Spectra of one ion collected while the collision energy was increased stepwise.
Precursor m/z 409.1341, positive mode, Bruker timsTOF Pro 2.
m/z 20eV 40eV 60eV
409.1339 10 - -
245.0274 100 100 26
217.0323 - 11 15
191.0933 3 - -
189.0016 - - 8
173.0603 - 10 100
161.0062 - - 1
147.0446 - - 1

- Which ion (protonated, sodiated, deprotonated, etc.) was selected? [M+H]+
- Elemental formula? C21H20N4O3S
- Top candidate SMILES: O=C(c1ccc(-c2ccc3c(c2)OCCO3)s1)N1CCN(c2ncccn2)CC1
